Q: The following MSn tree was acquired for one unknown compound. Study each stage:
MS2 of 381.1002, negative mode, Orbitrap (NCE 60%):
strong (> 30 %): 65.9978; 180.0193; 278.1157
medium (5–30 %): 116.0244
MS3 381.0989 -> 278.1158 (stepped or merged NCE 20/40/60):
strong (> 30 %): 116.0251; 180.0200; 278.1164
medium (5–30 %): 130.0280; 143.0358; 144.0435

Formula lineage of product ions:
C16H19Cl2N6O- -(C3H2ClNO)-> C13H17ClN5-
Ion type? [M+Cl]-. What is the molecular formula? C16H19ClN6O. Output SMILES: CC1CCN(C(=O)CC#N)CC1N(C)c1nc(Cl)nc2[nH]ccc12.
